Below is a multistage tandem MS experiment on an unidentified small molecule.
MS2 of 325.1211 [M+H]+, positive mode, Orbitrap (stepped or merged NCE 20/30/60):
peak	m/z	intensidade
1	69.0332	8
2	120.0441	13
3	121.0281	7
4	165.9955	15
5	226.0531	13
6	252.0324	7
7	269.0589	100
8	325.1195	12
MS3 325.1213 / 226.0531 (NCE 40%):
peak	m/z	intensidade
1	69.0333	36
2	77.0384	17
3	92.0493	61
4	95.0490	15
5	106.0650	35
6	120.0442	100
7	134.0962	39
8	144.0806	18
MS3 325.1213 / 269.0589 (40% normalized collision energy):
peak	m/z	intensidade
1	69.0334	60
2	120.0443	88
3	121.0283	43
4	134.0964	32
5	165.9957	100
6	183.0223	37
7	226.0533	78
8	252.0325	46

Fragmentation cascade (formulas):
C15H21N2O4S+, minus C5H9NO gives C10H12NO3S+
C15H21N2O4S+, minus C4H8 gives C11H13N2O4S+
Q: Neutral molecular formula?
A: C15H20N2O4S
Q: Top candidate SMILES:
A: CC1CS(=O)(=O)N(c2ccc(C(=O)NC(C)(C)C)cc2)C1=O
